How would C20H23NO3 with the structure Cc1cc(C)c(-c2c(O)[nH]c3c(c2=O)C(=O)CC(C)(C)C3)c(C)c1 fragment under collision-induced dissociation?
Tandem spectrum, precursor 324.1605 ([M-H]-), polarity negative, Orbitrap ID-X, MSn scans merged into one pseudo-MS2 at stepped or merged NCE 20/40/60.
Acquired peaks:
mz,intensity,formula
144.0580,25,
159.0814,85,
198.1287,11,C14H16N-
249.1157,19,C17H15NO-
264.1391,33,C18H18NO-
280.1704,100,C19H22NO-
308.1291,17,C19H18NO3-
324.1604,40,C20H22NO3-
